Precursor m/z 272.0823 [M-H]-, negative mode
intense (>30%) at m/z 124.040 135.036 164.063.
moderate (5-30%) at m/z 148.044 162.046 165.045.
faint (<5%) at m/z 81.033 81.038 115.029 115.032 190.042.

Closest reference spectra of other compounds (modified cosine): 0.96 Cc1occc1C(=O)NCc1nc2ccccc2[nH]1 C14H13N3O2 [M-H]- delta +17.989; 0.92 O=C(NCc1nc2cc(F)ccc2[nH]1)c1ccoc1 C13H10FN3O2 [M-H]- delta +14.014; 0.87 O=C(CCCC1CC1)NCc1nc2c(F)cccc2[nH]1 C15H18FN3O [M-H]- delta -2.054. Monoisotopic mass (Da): 273.0914. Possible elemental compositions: C9H12F5N3O (-1.7 ppm), C14H12FN3O2 (-6.5 ppm), C9H20FNO3S2 (+9.9 ppm); 29 CHNOPSFCl formulas within 10 ppm. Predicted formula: C14H12FN3O2. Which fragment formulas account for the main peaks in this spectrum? 164.063 C8H7FN3-; 135.036 C7H4FN2-; 124.040 C6H6NO2-. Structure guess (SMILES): Cc1occc1C(=O)NCc1nc2cc(F)ccc2[nH]1. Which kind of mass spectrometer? Bruker timsTOF Pro 2. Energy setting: 40 eV. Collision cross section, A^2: 162.6.
